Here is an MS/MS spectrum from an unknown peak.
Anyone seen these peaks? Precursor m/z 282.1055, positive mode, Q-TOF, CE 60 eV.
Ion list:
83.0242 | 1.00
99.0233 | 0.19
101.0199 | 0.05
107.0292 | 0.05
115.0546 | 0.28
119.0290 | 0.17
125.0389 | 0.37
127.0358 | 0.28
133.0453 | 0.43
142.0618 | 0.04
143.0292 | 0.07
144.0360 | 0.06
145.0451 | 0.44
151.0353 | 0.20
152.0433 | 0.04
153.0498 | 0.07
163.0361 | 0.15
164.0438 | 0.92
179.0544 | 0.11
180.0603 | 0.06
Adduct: [M+H]+
Neutral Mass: 281.0976
Precursor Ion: C13H14F2N3O2+
Fragments: 151.0353 C9H5F2+; 145.0451 C10H6F+; 133.0453 C9H6F+; 127.0358 C7H5F2+; 83.0242 C3H3N2O+
Formula: C13H13F2N3O2
Rdbe: 8
Groups: alcohol, benzene ring, pyrrolidine, aryl fluoride
Smiles: Cc1nnc(N2CC(O)CC2c2ccc(F)c(F)c2)o1
